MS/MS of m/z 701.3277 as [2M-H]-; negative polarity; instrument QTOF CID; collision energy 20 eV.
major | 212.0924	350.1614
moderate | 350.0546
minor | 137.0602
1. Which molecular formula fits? C18H25NO6
2. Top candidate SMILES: COc1cc(C)ccc1OCCC(=O)N(CC(=O)O)C1CCOCC1
